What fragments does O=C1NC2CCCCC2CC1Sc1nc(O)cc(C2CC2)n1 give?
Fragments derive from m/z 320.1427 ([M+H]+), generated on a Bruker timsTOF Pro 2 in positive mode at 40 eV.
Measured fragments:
79.0540:11
81.0701:18
110.0604:25
124.1129:41
137.0716:61
152.1078:32
156.0850:66
163.0865:20
169.0434:88
184.0798:61
208.0544:12
221.0380:19
230.0934:11
244.1081:27
258.1604:16
272.1404:37
286.1555:56
287.1625:100
302.1328:33
320.1422:33
Collision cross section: 174.0
